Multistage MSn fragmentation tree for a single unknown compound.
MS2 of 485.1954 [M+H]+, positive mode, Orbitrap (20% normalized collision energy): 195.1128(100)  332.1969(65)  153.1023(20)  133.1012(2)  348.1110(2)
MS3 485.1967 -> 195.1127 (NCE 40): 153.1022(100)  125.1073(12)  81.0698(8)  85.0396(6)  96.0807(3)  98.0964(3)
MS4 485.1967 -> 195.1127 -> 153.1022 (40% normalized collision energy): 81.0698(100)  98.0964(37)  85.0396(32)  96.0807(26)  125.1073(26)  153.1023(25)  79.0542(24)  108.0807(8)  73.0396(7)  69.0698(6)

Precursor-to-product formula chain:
C25H30ClN4O4+ -(C15H15ClN2O2)-> C10H15N2O2+ -(C2H2O)-> C8H13N2O+
What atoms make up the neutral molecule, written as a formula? C25H29ClN4O4. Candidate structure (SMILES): CCOc1ccc(NC(=O)CC2C(=O)NC3CCCCC3N2C(=O)Nc2cccc(Cl)c2)cc1.
